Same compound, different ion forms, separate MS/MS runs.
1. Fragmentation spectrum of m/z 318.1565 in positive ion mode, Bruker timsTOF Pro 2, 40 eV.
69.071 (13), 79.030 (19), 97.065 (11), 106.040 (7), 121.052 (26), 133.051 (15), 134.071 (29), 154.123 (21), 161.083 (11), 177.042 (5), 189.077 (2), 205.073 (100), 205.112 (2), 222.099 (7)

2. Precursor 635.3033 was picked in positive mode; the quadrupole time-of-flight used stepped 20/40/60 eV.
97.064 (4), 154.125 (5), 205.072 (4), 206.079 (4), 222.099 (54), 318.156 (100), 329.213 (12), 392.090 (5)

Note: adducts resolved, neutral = 317.1492 from 318.1565 as [M+H]+, 317.1480 from 635.3033 as [2M+H]+.
What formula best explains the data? C15H19N5O3. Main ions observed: from the [2M+H]+ precursor, 318.156 C15H20N5O3+, 222.099 C9H12N5O2+, 205.072 C9H9N4O2+, 97.064 C6H9O+. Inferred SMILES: O=C(NCCCn1c(-c2ncccn2)noc1=O)C1CCCC1.
